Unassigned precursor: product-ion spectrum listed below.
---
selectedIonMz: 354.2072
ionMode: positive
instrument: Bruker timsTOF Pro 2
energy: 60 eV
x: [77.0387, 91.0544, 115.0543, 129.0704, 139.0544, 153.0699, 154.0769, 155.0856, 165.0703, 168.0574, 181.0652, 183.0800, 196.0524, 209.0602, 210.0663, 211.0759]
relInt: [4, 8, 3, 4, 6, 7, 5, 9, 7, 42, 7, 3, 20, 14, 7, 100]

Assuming [M+H]+, subtracting the adduct gives 354.2072 - 1.0073 = 353.1999 Da for the neutral.
33 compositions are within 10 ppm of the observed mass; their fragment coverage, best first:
C22H27NO3 +2.3 ppm, 95%
C17H28ClN5O +4.8 ppm, 80%
C15H27N7OS +0.4 ppm, 68%
On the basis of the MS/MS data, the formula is C22H27NO3 (+2.3 ppm; 10 rings and double bonds).
Candidate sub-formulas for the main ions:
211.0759 C14H11O2+, loss of C8H17NO
209.0602 C14H9O2+, loss of C8H19NO
196.0524 C13H8O2+, loss of C9H20NO
168.0574 C12H8O+, loss of C10H20NO2
165.0703 C13H9+, loss of C9H19NO3
155.0856 C12H11+, loss of C10H17NO3
91.0544 C7H7+, loss of C15H21NO3
Pretty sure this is c1(C(=O)N2CCC(CO)(CCC)C2)ccccc1Oc1cccc(C)c1 - formula checks out as C22H27NO3.
